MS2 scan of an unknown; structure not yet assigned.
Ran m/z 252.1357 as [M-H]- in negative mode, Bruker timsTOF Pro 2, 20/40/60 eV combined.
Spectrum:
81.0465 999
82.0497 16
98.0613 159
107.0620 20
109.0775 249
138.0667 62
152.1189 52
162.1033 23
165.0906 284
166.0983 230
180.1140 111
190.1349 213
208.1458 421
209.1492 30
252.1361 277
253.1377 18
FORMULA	C12H19N3O3
SMILES	CCCN(CC(=O)O)C(=O)c1cc(C)nn1CC
NAME	2-[1-(1-ethyl-3-methyl-1H-pyrazol-5-yl)-N-propylformamido]acetic acid
